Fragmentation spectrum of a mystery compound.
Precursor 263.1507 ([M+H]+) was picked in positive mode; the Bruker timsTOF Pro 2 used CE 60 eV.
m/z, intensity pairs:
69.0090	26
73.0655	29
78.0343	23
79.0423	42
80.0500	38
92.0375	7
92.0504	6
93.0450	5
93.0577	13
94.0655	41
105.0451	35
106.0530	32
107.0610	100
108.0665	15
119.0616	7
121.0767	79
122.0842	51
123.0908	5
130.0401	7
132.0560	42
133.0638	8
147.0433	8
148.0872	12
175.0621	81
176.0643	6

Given [M+H]+, one obtains M = 263.1507 - 1.0073 = 262.1434 Da.
For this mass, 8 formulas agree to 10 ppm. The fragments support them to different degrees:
C13H18N4O2 +1.7 ppm, 96%
C10H19FN4O3 -2.7 ppm, 37%
C11H23N2O3P -4.6 ppm, 36%
C8H19ClN8 +5.0 ppm, 38%
C12H22O6 +6.8 ppm, 15%
Discriminating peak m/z 73.0655: C13H18N4O2 explains as C4H9O+; C8H19ClN8 has no candidate.
Of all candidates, C13H18N4O2 explains the product ions best (+1.7 ppm, RDBE 7).
Major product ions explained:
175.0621 C8H7N4O+, loss of C5H12O
122.0842 C7H10N2+, loss of C6H9N2O2
121.0767 C7H9N2+, loss of C6H10N2O2
107.0610 C6H7N2+, loss of C7H12N2O2
79.0423 C5H5N+, loss of C8H14N3O2
What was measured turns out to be COC(C)(C)c1noc(-c2cncc(N(C)C)c2)n1, i.e. C13H18N4O2.
